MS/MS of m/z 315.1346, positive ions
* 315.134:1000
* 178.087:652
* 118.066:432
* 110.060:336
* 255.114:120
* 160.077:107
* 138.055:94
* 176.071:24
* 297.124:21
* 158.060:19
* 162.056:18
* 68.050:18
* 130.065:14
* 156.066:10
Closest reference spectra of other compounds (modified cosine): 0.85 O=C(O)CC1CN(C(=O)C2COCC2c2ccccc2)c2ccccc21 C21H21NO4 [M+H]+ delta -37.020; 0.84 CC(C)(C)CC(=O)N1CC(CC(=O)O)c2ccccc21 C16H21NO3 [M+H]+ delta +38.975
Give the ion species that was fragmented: [M+H]+
Candidate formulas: C17H18N2O4 (+2.1 ppm), C16H21F2O2P (+8.3 ppm), C10H23FN4O2S2 (+8.5 ppm); 48 CHNOPSFCl formulas within 10 ppm
Molecular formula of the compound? C17H18N2O4
Ion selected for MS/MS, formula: C17H19N2O4+
Assign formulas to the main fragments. 255.114 C15H15N2O2+; 178.087 C10H12NO2+; 160.077 C10H10NO+; 118.066 C8H8N+; 110.060 C6H8NO+
Losses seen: C2H4O2 (acetic acid) to 255.114
SMILES: Cc1noc(C)c1CC(=O)N1CC(CC(=O)O)c2ccccc21
Instrument: Bruker timsTOF Pro 2
Collision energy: 20 eV
CCS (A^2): 173.3
